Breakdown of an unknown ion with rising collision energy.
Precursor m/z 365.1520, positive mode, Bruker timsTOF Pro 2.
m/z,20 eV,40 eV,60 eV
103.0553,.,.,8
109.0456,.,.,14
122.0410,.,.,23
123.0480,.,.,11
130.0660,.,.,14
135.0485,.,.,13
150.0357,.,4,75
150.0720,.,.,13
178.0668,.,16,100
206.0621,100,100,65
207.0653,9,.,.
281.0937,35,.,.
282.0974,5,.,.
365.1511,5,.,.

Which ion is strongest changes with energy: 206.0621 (C11H9FNO2+) at the low end, 178.0668 (C10H9FNO+) at the high end.
Which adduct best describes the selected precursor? [M+H]+. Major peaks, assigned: 281.0937 C13H14FN2O4+, 206.0621 C11H9FNO2+, 178.0668 C10H9FNO+, 150.0720 C9H9FN+, 150.0357 C8H5FNO+, 135.0485 C8H6FN+, 123.0480 C7H6FN+, 122.0410 C7H5FN+. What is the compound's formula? C18H21FN2O5. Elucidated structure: O=C(O)CN(C(=O)c1cc(N2CCCC2=O)ccc1F)C1CCOCC1.
